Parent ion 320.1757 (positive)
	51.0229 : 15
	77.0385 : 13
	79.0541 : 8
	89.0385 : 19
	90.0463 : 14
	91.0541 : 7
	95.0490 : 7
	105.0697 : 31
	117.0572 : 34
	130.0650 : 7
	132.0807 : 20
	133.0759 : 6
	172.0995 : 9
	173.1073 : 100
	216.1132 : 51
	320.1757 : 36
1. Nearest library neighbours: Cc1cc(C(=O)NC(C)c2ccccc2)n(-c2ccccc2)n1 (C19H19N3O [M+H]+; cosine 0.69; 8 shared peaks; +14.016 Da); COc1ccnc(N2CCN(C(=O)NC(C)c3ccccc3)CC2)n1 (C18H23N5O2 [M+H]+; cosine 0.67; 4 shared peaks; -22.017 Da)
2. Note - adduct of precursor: [M+H]+
3. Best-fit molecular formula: C20H21N3O
4. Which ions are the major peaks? 216.1132 C12H14N3O+, 173.1073 C11H13N2+, 117.0572 C8H7N+
5. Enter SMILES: Cc1cc(C)n(-c2ccc(C(=O)NC(C)c3ccccc3)cc2)n1
6. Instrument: Orbitrap ID-X, MSn scans merged into one pseudo-MS2
7. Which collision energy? NCE 20/40/45/60 merged
